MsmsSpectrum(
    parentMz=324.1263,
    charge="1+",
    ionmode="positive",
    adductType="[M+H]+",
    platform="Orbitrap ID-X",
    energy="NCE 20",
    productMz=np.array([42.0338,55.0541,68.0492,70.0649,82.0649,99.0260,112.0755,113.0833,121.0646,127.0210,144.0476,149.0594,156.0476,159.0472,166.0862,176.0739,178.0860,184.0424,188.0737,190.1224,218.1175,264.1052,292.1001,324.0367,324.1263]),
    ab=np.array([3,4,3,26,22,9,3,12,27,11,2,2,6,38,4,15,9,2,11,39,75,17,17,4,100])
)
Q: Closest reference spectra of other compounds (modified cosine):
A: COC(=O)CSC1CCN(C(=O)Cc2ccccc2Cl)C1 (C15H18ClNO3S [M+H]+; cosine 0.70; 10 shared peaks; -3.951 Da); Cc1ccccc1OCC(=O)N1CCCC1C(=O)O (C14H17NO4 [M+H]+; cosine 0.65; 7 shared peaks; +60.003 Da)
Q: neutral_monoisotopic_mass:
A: 323.1191
Q: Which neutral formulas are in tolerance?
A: C16H21NO4S (-0.3 ppm), C16H19ClFN3O (-3.2 ppm), C13H22FNO5S (-3.9 ppm), C17H22FNS2 (+3.9 ppm), C9H18FN7O3S (+4.4 ppm); 23 CHNOPSFCl formulas within 5 ppm
Q: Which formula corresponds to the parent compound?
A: C16H21NO4S
Q: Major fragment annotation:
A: 218.1175 C13H16NO2+, 190.1224 C12H16NO+, 159.0472 C7H11O2S+, 121.0646 C8H9O+, 70.0649 C4H8N+
Q: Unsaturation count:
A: 7
Q: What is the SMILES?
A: COC(=O)CSC1CCN(C(=O)COc2ccc(C)cc2)C1
